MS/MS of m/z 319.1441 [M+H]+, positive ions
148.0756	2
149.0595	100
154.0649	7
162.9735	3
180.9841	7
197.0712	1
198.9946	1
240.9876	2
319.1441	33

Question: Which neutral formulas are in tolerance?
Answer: C20H18N2O2 (0.0 ppm), C12H20ClFN6O (-0.9 ppm), C11H24ClFN2O5 (+3.3 ppm); 22 CHNOPSFCl formulas within 5 ppm
Question: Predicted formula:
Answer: C20H18N2O2
Question: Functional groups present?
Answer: amide; methoxy; benzene ring
Question: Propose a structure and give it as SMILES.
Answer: COc1cc(C)ccc1C(=O)NN=Cc1cccc2ccccc12
Question: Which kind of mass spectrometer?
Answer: Orbitrap ID-X
Question: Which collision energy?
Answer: 20% (normalized)
